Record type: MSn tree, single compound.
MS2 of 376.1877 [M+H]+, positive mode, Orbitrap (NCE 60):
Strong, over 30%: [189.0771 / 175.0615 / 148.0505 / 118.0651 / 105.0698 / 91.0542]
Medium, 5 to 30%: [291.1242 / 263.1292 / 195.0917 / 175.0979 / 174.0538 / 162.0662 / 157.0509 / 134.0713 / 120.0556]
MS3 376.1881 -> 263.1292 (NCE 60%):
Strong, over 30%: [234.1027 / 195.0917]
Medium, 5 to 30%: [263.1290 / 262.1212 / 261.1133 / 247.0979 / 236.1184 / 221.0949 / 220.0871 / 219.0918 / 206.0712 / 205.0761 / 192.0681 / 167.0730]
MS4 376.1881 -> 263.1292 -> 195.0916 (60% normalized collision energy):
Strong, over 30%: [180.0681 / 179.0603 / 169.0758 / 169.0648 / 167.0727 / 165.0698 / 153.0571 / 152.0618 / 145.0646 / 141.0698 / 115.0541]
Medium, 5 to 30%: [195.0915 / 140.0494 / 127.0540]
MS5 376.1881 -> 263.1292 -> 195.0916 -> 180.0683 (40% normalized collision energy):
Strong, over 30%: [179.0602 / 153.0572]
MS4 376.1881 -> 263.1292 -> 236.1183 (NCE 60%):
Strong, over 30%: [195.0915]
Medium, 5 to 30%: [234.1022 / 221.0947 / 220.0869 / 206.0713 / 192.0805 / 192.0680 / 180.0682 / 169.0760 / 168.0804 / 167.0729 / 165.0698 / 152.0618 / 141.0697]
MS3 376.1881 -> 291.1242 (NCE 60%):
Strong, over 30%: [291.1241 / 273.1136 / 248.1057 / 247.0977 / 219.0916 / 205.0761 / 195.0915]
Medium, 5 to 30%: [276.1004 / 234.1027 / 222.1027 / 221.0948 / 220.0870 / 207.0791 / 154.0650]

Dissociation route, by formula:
C20H22N7O+ -(C3H7N3)-> C17H15N4O+
formula	C20H21N7O
name	1,1'-dimethyl-N-({3-[(1H-pyrazol-1-yl)methyl]phenyl}methyl)-1H,1'H-[3,4'-bipyrazole]-4-carboxamide
smiles	Cn1cc(-c2nn(C)cc2C(=O)NCc2cccc(Cn3cccn3)c2)cn1
